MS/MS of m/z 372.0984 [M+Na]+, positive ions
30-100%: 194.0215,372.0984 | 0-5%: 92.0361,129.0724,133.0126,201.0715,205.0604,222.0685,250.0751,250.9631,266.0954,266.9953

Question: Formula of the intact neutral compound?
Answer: C16H19N3O4S
Question: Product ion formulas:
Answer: 194.0215 C10H5NNaO2+
Question: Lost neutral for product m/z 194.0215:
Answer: C6H14N2O2S
Question: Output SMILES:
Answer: CS(=O)(=O)NC1CCCN(C(=O)c2cc3ccccc3[nH]c2=O)C1
Question: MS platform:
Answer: Bruker timsTOF Pro 2
Question: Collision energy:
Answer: 40 eV
Question: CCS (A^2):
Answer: 180.6
